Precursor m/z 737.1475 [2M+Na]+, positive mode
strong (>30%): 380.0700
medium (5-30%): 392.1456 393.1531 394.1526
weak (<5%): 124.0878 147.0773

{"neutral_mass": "357.0795", "formula": "C14H16FN3O5S", "smiles": "CC(C)n1ccc(NS(=O)(=O)c2ccc(OCC(=O)O)c(F)c2)n1", "instrument": "Bruker timsTOF Pro 2", "collision_energy": "40 eV", "ccs": "249.2"}
